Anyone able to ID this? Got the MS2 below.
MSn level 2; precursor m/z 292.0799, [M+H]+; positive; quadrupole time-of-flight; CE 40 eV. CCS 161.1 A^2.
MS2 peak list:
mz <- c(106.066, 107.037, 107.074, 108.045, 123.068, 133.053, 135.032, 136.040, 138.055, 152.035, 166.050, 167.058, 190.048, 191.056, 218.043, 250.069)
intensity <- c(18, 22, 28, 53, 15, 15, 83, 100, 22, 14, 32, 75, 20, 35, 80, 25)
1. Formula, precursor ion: C12H13F3NO4+
2. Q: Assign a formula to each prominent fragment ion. 250.069 C10H11F3NO3+; 218.043 C9H7F3NO2+; 191.056 C8H8F3NO+; 190.048 C8H7F3NO+; 167.058 C8H9NO3+; 166.050 C8H8NO3+; 138.055 C7H8NO2+; 136.040 C7H6NO2+
3. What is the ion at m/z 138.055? C7H8NO2+
4. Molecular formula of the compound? C12H12F3NO4
5. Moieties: ester, amide, methoxy, benzene ring, trifluoromethyl
6. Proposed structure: COC(=O)c1ccc(NC(C)=O)c(OCC(F)(F)F)c1
